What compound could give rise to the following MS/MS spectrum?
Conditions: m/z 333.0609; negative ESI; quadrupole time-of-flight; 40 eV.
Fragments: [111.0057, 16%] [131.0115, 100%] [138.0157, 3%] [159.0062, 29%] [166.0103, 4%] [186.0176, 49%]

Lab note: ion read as [M-H]-, so M = 333.0609 + 1.0073 = 334.0682 Da.
Formula: C15H9F3N4O2, +1.2 ppm, RDBE 12 (one of 105 candidates at 10 ppm).
Sub-formulas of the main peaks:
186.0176 C8H3F3NO-, loss of C7H5N3O
166.0103 C8H2F2NO-, loss of C7H6FN3O
159.0062 C7H2F3O-, loss of C8H6N4O
131.0115 C6H2F3-, loss of C9H6N4O2
111.0057 C6HF2-, loss of C9H7FN4O2
For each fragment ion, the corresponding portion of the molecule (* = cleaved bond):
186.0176 *CNC(=O)c1cc(F)c(F)c(F)c1
159.0062 *C(=O)c1cc(F)c(F)c(F)c1
131.0115 *c1cc(F)c(F)c(F)c1
Name: 3,4,5-trifluoro-N-{[3-(pyridin-2-yl)-1,2,4-oxadiazol-5-yl]methyl}benzamide; Formula: C15H9F3N4O2; SMILES: O=C(NCc1nc(-c2ccccn2)no1)c1cc(F)c(F)c(F)c1
Isomers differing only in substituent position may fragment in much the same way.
